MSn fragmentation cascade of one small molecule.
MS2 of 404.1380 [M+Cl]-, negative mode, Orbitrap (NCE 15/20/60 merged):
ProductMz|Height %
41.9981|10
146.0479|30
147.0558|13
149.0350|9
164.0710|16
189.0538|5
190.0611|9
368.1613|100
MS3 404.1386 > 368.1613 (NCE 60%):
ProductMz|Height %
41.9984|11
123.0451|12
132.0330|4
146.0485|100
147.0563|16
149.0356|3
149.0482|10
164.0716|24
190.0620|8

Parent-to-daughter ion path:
C20H23ClN3O4- -(ClH)-> C20H22N3O4-
1. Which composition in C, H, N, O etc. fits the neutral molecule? C20H23N3O4
2. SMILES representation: COc1cc(C)c(C(C)NC(=O)c2ccc3[nH]c(=O)n(C)c3c2)cc1OC
